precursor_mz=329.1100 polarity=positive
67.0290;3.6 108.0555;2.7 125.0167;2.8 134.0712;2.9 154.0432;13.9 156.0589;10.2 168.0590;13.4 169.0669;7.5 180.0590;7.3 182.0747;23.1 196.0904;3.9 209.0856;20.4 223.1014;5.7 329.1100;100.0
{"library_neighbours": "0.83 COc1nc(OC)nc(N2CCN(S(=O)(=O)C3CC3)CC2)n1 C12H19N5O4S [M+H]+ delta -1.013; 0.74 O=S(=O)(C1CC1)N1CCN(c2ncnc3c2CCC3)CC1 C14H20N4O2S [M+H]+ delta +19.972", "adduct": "[M+H]+", "formula": "C13H20N4O2S2", "smiles": "CSc1nc(C)cc(N2CCN(S(=O)(=O)C3CC3)CC2)n1", "instrument": "Orbitrap ID-X, MSn scans merged into one pseudo-MS2", "collision_energy": "merged NCE 20/40/60"}
